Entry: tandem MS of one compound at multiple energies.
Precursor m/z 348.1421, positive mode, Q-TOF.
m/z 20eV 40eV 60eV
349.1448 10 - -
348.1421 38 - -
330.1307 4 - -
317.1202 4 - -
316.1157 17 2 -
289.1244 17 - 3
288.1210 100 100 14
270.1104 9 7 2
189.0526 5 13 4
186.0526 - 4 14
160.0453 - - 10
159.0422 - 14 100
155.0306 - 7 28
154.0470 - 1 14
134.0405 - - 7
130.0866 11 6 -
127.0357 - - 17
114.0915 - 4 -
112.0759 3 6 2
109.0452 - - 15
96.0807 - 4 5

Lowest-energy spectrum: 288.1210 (C14H17F3NO2+) on top. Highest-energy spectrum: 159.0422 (C8H6F3+) on top.
1. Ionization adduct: [M+H]+
2. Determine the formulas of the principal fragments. 316.1157 C15H17F3NO3+, 288.1210 C14H17F3NO2+, 189.0526 C9H8F3O+, 186.0526 C9H7F3N+, 159.0422 C8H6F3+, 155.0306 C8H5F2O+, 130.0866 C6H12NO2+, 127.0357 C7H5F2+
3. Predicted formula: C16H20F3NO4
4. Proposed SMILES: COC(C(=O)N1CCC(O)(CO)CC1)c1ccccc1C(F)(F)F
